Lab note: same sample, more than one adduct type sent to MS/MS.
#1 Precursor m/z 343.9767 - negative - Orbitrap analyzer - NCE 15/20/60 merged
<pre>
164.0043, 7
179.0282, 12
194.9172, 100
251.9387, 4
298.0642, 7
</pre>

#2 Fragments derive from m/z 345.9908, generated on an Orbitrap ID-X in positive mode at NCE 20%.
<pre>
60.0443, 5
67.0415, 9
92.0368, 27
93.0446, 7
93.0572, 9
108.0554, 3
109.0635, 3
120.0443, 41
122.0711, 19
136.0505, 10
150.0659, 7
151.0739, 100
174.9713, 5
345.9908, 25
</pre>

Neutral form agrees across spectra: 344.9840 from 343.9767 as [M-H]-, 344.9835 from 345.9908 as [M+H]+.
Formula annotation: C13H10Cl3N3O2. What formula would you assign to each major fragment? from the [M-H]- precursor, 251.9387 C8H5Cl3NO2-, 194.9172 C6H2Cl3O-. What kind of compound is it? Phenol ethers. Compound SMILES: O=C(COc1c(Cl)cc(Cl)cc1Cl)NN=Cc1ccc[nH]1.
